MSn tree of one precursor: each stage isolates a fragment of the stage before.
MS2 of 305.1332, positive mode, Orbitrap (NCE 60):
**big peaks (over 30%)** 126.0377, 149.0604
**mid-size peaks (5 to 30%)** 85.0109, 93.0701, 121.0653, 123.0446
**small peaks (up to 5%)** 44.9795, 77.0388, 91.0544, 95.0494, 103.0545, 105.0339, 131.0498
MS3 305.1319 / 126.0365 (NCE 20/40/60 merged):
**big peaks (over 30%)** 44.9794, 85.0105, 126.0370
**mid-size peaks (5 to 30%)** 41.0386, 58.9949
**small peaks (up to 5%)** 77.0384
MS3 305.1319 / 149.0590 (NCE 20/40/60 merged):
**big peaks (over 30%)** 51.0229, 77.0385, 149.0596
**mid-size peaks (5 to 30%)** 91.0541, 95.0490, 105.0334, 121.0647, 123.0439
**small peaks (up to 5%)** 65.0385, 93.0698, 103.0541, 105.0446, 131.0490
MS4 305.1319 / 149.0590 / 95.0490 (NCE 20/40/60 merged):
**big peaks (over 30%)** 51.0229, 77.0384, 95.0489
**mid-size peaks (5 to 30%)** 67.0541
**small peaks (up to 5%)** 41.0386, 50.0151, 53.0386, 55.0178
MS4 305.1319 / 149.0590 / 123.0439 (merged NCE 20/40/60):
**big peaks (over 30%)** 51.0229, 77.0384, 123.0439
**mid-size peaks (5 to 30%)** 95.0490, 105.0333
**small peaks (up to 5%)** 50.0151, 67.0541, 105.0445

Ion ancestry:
C16H21N2O2S+, minus C10H13NO2 gives C6H8NS+
C16H21N2O2S+, minus C7H12N2S gives C9H9O2+, minus C3H2O gives C6H7O+
C16H21N2O2S+, minus C7H12N2S gives C9H9O2+, minus C2H2 gives C7H7O2+
adduct: [M+H]+
formula: C16H20N2O2S
smiles: c1(C)nc(C)c(CN(C)Cc2ccc3c(c2)OCCO3)s1
